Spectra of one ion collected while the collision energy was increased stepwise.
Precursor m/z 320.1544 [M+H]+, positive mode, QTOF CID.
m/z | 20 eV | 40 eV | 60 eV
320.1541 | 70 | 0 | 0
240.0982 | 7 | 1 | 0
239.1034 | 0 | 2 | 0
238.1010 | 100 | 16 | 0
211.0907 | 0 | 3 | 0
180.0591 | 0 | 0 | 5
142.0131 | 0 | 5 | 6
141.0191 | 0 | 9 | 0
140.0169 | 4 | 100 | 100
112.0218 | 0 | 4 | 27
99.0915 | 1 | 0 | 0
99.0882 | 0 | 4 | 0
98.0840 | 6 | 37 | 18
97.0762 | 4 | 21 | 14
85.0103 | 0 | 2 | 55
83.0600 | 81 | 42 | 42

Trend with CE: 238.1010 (C11H16N3OS+) dominant early, 140.0169 (C6H6NOS+) dominant late.
Q: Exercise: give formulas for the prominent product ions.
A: 238.1010 C11H16N3OS+, 140.0169 C6H6NOS+, 112.0218 C5H6NS+, 98.0840 C5H10N2+, 97.0762 C5H9N2+, 83.0600 C4H7N2+
Q: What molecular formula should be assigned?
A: C15H21N5OS
Q: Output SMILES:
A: CCc1ncsc1C(=O)N1CCN(C)C(c2nccn2C)C1
Q: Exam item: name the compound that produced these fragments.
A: 4-(4-ethyl-1,3-thiazole-5-carbonyl)-1-methyl-2-(1-methyl-1H-imidazol-2-yl)piperazine
